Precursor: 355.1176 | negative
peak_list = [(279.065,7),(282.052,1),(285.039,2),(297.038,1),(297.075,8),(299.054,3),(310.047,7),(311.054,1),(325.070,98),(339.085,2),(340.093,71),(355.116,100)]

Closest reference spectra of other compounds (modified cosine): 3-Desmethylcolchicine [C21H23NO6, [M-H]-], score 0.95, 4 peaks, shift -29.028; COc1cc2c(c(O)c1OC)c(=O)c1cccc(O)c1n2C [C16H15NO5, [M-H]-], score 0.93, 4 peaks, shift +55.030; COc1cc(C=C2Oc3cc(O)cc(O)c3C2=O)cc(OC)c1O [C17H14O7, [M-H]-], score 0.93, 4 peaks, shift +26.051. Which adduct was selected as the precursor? [M-H]-. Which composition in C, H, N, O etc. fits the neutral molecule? C20H20O6. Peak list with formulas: 340.093 C19H16O6-; 325.070 C18H13O6-; 310.047 C17H10O6-; 297.075 C17H13O5-; 279.065 C17H11O4-. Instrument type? Orbitrap ID-X. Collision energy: stepped or merged NCE 20/45/60.
